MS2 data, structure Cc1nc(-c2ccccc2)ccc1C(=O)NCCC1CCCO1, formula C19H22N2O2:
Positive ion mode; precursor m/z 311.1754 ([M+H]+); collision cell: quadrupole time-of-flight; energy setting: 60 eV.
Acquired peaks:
168.0815 999 C12H10N+
141.0708 927
167.0739 780 C12H9N+
115.0551 326
153.0591 128 C11H7N+
196.0762 105 C13H10NO+
128.0612 103
170.0955 91 C12H12N+
104.0502 86 C7H6N+
151.0549 79 C12H7+
92.0501 52 C6H6N+
166.0657 52 C12H8N+
183.1041 45
127.0549 43
152.0576 40
103.0548 27
